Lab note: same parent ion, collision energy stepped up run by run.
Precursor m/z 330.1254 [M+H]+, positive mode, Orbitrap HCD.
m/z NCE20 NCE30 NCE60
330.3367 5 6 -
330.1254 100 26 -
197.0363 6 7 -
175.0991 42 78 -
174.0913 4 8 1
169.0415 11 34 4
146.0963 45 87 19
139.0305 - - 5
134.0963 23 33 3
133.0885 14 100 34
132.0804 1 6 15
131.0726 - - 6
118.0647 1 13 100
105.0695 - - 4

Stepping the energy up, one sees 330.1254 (C19H21ClNO2+) lose its lead to 118.0647 (C8H8N+).
Fragments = 175.0991 C11H13NO+, 169.0415 C9H10ClO+, 146.0963 C10H12N+, 134.0963 C9H12N+, 133.0885 C9H11N+, 132.0804 C9H10N+, 118.0647 C8H8N+
Formula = C19H20ClNO2
Smiles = C(=O)(COc1cc(C)c(Cl)c(C)c1)N1c2ccccc2CC1C
